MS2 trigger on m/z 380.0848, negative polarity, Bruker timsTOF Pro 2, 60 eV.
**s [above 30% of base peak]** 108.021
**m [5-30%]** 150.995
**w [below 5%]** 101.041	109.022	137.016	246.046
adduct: [M-H]-
formula: C17H20ClN3O3S
smiles: S(C)(=O)(=O)CCn1ccc(NC(=O)C2(c3cccc(Cl)c3)CCC2)n1
name: 1-(3-chlorophenyl)-N-[1-(2-methanesulfonylethyl)-1H-pyrazol-3-yl]cyclobutane-1-carboxamide
